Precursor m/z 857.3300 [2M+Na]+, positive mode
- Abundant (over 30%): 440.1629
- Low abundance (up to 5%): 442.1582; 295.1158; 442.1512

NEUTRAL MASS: 417.1722
FORMULA: C21H27N3O4S
PRECURSOR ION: C42H54N6NaO8S2+
INSTRUMENT: Bruker timsTOF Pro 2
COLLISION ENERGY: 20/40/60 eV combined
